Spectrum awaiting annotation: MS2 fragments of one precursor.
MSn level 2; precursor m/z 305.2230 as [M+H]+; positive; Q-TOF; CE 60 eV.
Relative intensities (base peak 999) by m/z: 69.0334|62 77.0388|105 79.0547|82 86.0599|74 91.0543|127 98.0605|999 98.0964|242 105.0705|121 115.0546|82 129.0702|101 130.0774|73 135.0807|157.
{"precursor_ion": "C18H29N2O2+", "formula": "C18H28N2O2", "name": "1-(4-amino-2-methylpiperidin-1-yl)-4-(3,4-dimethylphenoxy)butan-1-one", "smiles": "Cc1ccc(OCCCC(=O)N2CCC(N)CC2C)cc1C"}
